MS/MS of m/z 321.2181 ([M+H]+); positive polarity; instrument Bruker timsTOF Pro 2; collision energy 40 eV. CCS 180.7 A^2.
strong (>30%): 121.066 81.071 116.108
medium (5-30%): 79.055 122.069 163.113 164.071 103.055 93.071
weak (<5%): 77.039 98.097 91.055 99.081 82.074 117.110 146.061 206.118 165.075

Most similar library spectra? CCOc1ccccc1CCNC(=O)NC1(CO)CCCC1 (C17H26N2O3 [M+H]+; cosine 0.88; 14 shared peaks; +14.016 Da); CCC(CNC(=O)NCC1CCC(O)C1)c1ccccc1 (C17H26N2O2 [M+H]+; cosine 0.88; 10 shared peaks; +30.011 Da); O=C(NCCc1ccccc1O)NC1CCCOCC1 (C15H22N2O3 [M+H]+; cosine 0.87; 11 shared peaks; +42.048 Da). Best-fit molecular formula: C18H28N2O3. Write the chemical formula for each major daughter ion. 121.066 C8H9O+, 116.108 C6H14NO+, 81.071 C6H9+. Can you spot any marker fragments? 91.055 = benzyl/tropylium; 77.039 = phenyl. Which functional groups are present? alcohol; urea; benzene ring. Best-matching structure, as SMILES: CC(C)Oc1ccc(CCNC(=O)NC2CCC(CO)C2)cc1.
